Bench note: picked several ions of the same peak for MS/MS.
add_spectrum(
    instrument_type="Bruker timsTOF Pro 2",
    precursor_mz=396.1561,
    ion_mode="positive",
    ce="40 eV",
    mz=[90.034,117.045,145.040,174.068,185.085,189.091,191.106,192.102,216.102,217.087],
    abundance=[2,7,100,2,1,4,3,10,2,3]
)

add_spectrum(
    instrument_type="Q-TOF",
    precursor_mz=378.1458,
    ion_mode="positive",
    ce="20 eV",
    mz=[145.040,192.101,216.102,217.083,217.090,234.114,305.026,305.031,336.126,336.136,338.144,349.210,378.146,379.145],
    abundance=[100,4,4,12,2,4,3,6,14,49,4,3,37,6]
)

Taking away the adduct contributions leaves 395.1488 from 396.1561 as [M+H]+; 395.1491 from 378.1458 as [M+H-H2O]+.
Formula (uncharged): C21H21N3O5. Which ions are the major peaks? from the [M+H-H2O]+ precursor, 217.083 C13H13O3+, 192.101 C11H14NO2+, 145.040 C8H5N2O+. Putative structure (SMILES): COc1cc2c(cc1OC)C(CC(=O)O)N(C(=O)c1cccc3cn[nH]c13)CC2.
